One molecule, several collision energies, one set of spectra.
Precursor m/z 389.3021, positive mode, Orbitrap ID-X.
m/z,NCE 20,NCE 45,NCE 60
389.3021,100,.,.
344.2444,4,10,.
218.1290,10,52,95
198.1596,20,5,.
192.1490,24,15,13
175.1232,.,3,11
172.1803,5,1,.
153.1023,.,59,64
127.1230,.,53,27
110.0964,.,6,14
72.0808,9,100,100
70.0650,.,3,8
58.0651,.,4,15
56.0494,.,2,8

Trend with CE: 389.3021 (C21H37N6O+) dominant early, 72.0808 (C4H10N+) dominant late.
Ionization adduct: [M+H]+. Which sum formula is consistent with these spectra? C21H36N6O. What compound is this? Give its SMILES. CN(C)CCN1CCC(NC(=O)NCC2CCN(c3ccncc3)CC2)CC1.
